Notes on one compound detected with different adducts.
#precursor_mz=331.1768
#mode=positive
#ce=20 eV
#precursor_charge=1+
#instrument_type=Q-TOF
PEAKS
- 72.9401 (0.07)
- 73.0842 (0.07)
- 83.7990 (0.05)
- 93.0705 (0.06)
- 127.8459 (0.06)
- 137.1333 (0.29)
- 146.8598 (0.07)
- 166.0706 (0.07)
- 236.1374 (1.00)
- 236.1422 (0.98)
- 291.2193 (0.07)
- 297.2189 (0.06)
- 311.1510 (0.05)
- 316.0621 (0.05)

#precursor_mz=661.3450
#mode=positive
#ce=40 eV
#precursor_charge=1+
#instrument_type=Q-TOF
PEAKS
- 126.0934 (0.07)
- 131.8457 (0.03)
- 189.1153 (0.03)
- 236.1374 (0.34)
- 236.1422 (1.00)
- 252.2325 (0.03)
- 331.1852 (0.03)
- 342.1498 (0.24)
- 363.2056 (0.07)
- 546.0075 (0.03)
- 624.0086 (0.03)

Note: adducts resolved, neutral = 330.1695 from 331.1768 as [M+H]+; 330.1689 from 661.3450 as [2M+H]+.
Q: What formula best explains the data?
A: C17H22N4O3
Q: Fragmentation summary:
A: from the [2M+H]+ precursor, 236.1374 C12H18N3O2+
Q: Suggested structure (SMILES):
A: CCc1cc(C(=O)N2CC(OC)CC2COc2cccnc2)[nH]n1
